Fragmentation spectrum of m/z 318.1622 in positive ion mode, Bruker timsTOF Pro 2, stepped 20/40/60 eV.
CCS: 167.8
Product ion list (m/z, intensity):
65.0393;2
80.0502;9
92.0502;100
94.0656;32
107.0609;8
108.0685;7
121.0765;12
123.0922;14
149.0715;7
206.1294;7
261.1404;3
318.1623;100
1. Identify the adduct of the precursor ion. [M+H]+
2. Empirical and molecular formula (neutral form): C17H20FN3O2
3. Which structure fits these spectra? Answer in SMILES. CC(COc1ccc(F)cc1)NC(=O)N(C)Cc1cccnc1
